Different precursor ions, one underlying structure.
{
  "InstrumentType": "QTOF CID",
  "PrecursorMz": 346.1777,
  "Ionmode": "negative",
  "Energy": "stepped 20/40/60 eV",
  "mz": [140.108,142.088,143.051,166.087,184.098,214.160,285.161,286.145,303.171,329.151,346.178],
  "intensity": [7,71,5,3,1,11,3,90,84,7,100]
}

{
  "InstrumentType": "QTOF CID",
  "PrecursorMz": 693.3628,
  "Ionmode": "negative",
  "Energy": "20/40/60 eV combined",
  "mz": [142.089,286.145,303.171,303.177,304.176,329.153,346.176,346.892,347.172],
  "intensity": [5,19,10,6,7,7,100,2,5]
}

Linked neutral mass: 347.1850 from 346.1777 as [M-H]-; 347.1850 from 693.3628 as [2M-H]-
Formula: C18H25N3O4
Fragments: from the [M-H]- precursor, 329.151 C18H21N2O4-, 303.171 C17H23N2O3-, 286.145 C17H20NO3-, 214.160 C15H20N-, 142.088 C7H12NO2-
Smiles: Cc1ccccc1C(CC(=O)N1CCCC(C)C1C(=O)O)NC(N)=O
